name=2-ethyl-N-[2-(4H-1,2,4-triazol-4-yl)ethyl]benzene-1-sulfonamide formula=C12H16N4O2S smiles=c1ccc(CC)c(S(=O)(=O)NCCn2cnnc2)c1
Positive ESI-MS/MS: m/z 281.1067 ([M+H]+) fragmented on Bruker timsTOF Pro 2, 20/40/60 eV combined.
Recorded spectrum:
70.0407 77
77.0392 348
79.0548 276
90.0013 33
103.0547 259
105.0705 1000
169.0322 202
212.0747 882
281.1073 415
Collision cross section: 164.5
